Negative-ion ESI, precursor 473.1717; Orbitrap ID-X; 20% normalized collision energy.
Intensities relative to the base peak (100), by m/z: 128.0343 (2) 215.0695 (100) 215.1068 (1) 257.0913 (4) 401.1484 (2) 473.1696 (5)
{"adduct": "[M-H]-", "neutral_mass": "474.1791", "precursor_ion": "C27H25N2O6-", "formula": "C27H26N2O6", "rdbe": "16", "class": "Carboxylic acids and derivatives", "groups": "carboxylic acid, amide, benzene ring, indole", "smiles": "CC(Oc1ccc2c3c(c(=O)oc2c1)CCCC3)C(=O)NC(Cc1c[nH]c2ccccc12)C(=O)O"}
